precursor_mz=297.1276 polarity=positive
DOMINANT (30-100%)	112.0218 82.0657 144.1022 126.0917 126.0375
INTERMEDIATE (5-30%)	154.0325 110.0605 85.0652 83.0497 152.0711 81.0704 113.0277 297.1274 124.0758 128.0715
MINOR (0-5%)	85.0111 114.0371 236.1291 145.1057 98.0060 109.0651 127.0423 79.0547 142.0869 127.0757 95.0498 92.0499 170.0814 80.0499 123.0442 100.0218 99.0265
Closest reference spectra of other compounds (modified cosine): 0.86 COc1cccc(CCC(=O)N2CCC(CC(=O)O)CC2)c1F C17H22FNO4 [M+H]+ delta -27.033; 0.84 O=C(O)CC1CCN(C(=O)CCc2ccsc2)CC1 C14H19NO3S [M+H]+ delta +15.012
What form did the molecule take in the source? [M+H]+
Formula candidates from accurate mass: C22H16O (+0.7 ppm), C14H20N2O3S (+2.9 ppm), C10H20N2O8 (-5.5 ppm), C16H21ClO3 (+8.1 ppm), C15H21O4P (+8.7 ppm); 32 CHNOPSFCl formulas within 10 ppm
Give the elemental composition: C14H20N2O3S
What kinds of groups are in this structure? carboxylic acid, amide, piperidine, thiazole
Annotated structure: Cc1ncsc1CCC(=O)N1CCC(CC(=O)O)CC1
Identified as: 2-{1-[3-(4-methyl-1,3-thiazol-5-yl)propanoyl]piperidin-4-yl}acetic acid
Instrument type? Bruker timsTOF Pro 2
Energy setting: 40 eV
